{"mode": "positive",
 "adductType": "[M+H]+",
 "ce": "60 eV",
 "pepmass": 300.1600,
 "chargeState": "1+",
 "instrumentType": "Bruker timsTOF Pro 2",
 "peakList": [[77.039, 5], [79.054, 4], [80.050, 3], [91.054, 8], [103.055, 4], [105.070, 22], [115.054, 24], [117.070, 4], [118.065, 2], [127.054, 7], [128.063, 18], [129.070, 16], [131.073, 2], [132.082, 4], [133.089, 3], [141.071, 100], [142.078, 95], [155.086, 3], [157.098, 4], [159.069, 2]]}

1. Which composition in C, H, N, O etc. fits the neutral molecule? C18H21NO3
2. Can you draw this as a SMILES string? Cc1ccc(C23CC2CN(C(=O)C2CCC2C(=O)O)C3)cc1
